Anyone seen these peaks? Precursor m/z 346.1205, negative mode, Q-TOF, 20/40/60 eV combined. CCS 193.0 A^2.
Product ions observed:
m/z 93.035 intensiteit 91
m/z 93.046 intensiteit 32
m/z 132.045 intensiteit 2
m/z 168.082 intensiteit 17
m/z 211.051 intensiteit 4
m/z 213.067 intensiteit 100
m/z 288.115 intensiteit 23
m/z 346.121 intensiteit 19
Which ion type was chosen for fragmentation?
[M-H]-
Monoisotopic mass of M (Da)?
347.1270
Annotated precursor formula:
C20H16N3O3-
Major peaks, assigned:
213.067 C12H9N2O2-; 211.051 C12H7N2O2-; 93.046 C5H5N2-; 93.035 C6H5O-
How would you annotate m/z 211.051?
C12H7N2O2-
For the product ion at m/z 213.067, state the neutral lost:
C8H7NO
Provide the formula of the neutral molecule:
C20H17N3O3
Ring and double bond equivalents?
14
Anyone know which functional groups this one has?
amide, benzene ring, pyridine
Structure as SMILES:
O=C(COc1ccc(C(=O)Nc2ccccn2)cc1)Nc1ccccc1
